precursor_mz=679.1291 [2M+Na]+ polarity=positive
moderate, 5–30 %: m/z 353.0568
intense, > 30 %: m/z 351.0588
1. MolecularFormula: C14H14F2N2O3S
2. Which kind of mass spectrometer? Bruker timsTOF Pro 2
3. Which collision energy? 20 eV
4. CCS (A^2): 250.0
